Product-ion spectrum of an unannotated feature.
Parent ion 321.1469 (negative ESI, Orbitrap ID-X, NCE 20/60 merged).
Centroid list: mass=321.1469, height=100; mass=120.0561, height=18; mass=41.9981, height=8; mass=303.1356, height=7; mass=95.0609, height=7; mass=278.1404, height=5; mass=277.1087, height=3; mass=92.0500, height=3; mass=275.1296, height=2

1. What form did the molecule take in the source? [M-H]-
2. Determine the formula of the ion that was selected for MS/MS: C17H17N6O-
3. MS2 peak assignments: 303.1356 C17H15N6-; 278.1404 C16H16N5-; 277.1087 C16H13N4O-; 95.0609 C5H7N2-; 41.9981 CNO-
4. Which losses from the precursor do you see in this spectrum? H2O (water) to 303.1356; CHNO (isocyanic acid) to 278.1404
5. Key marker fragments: 41.9981 = cyanate
6. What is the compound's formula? C17H18N6O
7. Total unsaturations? 12
8. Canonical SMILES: Cc1cc(Nc2ccc(C(N)=O)cc2)nc(-n2nc(C)cc2C)n1
